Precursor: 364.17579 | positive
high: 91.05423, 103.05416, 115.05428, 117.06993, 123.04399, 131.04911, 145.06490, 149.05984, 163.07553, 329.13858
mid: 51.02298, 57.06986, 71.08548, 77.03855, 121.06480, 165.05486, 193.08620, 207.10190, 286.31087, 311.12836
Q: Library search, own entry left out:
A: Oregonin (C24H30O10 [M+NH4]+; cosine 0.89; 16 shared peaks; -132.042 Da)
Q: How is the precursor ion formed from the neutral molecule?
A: [M+NH4]+
Q: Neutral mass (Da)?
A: 346.1416
Q: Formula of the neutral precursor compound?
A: C19H22O6
Q: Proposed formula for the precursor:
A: C19H26NO6+
Q: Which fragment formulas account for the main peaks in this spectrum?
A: 329.13858 C19H21O5+; 163.07553 C10H11O2+; 149.05984 C9H9O2+; 145.06490 C10H9O+; 123.04399 C7H7O2+; 117.06993 C9H9+; 115.05428 C9H7+; 103.05416 C8H7+
Q: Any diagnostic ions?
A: 91.05423 = benzyl/tropylium; 77.03855 = phenyl
Q: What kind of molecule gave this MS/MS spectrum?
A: Phenylpropanoids and polyketides > Diarylheptanoids > Linear diarylheptanoids
Q: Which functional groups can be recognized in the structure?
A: ketone, phenol, alcohol, benzene ring
Q: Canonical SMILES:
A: O=C(CCc1ccc(O)c(O)c1)CCC(O)Cc1ccc(O)c(O)c1
Q: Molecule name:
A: 1,7-bis(3,4-dihydroxyphenyl)-6-hydroxy-heptan-3-one
Q: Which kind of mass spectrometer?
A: Orbitrap ID-X, MSn scans merged into one pseudo-MS2
Q: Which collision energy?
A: merged NCE 15/20/40/60
